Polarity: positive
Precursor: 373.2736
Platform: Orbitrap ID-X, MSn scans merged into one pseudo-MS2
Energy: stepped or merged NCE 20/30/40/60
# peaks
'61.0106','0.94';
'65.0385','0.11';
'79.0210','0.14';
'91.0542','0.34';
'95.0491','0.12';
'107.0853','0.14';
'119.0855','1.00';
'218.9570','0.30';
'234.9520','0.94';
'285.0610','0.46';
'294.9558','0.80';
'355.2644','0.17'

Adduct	[M+H-2H2O]+
Formula	C24H40O5
Class	Bile acids, alcohols and derivatives
Smiles	O=C(O)CCC(C)C1CCC2C3C(O)CC4CC(O)CCC4(C)C3CC(O)C12C
